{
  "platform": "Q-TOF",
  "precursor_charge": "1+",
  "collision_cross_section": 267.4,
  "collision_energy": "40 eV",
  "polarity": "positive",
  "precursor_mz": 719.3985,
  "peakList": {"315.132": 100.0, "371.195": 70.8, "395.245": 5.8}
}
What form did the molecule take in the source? [2M+Na]+
What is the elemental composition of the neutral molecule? C19H28N2O4
Molecular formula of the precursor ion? C38H56N4NaO8+
Major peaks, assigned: 371.195 C19H28N2NaO4+; 315.132 C15H20N2NaO4+
Structural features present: ester, methoxy, urea, benzene ring, piperidine
Exam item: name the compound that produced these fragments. tert-butyl 1-{[(4-methoxyphenyl)methyl]carbamoyl}piperidine-4-carboxylate
Structure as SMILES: c1cc(OC)ccc1CNC(=O)N1CCC(C(=O)OC(C)(C)C)CC1
